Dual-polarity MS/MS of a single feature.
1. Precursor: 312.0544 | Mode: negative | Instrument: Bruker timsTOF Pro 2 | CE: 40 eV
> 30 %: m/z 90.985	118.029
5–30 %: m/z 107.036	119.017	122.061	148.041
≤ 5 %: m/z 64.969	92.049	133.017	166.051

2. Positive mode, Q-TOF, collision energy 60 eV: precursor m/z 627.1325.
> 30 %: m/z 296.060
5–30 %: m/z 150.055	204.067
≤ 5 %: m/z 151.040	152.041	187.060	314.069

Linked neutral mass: 313.0617 from 312.0544 as [M-H]-, 313.0626 from 627.1325 as [2M+H]+
Formula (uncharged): C13H15NO6S
Product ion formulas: from the [M-H]- precursor, 148.041 C8H6NO2-; 122.061 C7H8NO-; 119.017 C4H7O2S-; 118.029 C7H4NO-; 90.985 C2H3O2S-
Best-matching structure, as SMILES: COc1cc(NC(=O)C2CCCS2(=O)=O)ccc1C(=O)O
Can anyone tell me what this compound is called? 4-(1,1-dioxo-1lambda6-thiolane-2-amido)-2-methoxybenzoic acid
